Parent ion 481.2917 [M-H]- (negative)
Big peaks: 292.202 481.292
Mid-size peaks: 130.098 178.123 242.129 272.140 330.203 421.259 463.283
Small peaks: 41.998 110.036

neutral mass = 482.3005
formula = C26H38N6O3
groups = amide, guanidine, benzene ring
smiles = NC(=O)C(Cc1ccccc1)NC(=O)C(CCCN=C(N)N)NC(=O)C12CC3CC(CC(C3)C1)C2
instrument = Orbitrap ID-X, MSn scans merged into one pseudo-MS2
collision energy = stepped or merged NCE 20/40/45/60
